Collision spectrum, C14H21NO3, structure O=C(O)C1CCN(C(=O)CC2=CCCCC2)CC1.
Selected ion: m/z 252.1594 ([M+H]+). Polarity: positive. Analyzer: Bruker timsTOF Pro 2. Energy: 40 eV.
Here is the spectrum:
<pre>
81.070 | 35
82.066 | 22
84.081 | 84
92.050 | 13
95.086 | 45
110.061 | 100
112.077 | 83
123.082 | 16
128.071 | 45
130.087 | 47
138.055 | 14
156.066 | 25
</pre>
